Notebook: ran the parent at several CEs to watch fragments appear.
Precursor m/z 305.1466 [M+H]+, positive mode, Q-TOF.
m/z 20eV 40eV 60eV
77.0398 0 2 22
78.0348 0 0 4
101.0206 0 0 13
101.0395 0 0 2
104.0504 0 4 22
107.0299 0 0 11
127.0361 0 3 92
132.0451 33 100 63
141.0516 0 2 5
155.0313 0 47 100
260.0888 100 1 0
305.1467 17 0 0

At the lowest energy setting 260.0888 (C15H12F2NO+) is the base peak; at the highest, 155.0313 (C8H5F2O+) is.
fragments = 260.0888 C15H12F2NO+, 155.0313 C8H5F2O+, 132.0451 C8H6NO+, 127.0361 C7H5F2+
formula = C17H18F2N2O
smiles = CCNCc1ccccc1NC(=O)c1cc(F)c(C)cc1F
